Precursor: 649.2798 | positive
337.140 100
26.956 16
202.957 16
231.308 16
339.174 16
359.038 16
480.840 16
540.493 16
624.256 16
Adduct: [2M+Na]+
Formula: C14H23N3O3S
Precursor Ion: C28H46N6NaO6S2+
Instrument: Bruker timsTOF Pro 2
Collision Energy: 40 eV
Ccs: 255.9
